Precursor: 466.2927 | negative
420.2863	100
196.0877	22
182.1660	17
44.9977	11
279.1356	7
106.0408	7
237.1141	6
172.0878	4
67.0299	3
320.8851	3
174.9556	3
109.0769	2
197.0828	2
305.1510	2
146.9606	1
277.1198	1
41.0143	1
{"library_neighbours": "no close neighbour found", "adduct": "[M+HCOO]-", "neutral_mass": "421.2954", "formula": "C24H35N7", "precursor_ion": "C25H36N7O2-", "fragments": "420.2863 C24H34N7-, 279.1356 C15H15N6-, 172.0878 C10H10N3-, 106.0408 C5H4N3-", "groups": "tertiary amine, aniline nitrogen, benzene ring, pyridine, pyrimidine", "smiles": "CCN(CC)CCCC(C)Nc1nc(C)cc(Nc2ccc3nc(C)cc(N)c3c2)n1", "instrument": "Orbitrap ID-X, MSn scans merged into one pseudo-MS2", "collision_energy": "NCE 15/20/40/60 merged"}
